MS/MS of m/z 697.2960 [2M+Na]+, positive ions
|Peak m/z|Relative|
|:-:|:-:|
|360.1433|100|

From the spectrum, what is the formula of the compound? C18H19N5O2
Annotated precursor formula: C36H38N10NaO4+
Note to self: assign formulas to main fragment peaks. 360.1433 C18H19N5NaO2+
Instrument: Bruker timsTOF Pro 2
CE: stepped 20/40/60 eV
Collision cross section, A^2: 240.4
